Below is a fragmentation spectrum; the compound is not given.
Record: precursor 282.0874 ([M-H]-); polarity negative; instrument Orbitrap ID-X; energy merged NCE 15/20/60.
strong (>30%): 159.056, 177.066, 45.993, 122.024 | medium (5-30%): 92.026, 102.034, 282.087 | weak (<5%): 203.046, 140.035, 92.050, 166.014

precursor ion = C15H12N3O3-
formula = C15H13N3O3
smiles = CN1C(=O)c2ccccc2NC1c1ccc([N+](=O)[O-])cc1
